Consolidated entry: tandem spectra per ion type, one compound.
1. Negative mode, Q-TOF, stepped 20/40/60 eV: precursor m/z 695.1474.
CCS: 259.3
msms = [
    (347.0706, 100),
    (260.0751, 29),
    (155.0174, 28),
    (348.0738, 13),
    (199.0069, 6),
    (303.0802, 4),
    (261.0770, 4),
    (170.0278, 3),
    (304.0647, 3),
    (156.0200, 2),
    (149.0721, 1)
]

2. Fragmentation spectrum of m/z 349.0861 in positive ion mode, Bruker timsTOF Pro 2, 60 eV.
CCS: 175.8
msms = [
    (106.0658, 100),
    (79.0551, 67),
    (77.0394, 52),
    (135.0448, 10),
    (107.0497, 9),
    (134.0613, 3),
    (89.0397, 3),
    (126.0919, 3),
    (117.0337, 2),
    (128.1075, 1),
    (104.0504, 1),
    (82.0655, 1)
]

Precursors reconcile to 348.0773 from 695.1474 as [2M-H]-, 348.0788 from 349.0861 as [M+H]+.
Best-fit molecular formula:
C16H16N2O5S
Label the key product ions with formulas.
from the [2M-H]- precursor, 347.0706 C16H15N2O5S-; 260.0751 C14H14NO2S-; 199.0069 C8H7O4S-; 170.0278 C7H8NO2S-; 155.0174 C7H7O2S-
Q: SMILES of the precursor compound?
Cc1c(C(=O)O)cccc1S(=O)(=O)NC(C(N)=O)c1ccccc1
Identify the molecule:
3-{[carbamoyl(phenyl)methyl]sulfamoyl}-2-methylbenzoic acid
